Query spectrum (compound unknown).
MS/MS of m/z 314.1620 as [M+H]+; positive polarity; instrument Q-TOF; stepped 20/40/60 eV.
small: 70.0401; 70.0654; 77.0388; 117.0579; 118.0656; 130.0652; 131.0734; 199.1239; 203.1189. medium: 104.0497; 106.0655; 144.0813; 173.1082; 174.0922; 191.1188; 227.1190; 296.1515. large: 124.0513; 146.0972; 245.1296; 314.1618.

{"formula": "C16H19N5O2", "smiles": "O=C(CCn1cncn1)NC1CCCN(c2ccccc2)C1=O", "name": "N-(2-oxo-1-phenylpiperidin-3-yl)-3-(1H-1,2,4-triazol-1-yl)propanamide"}
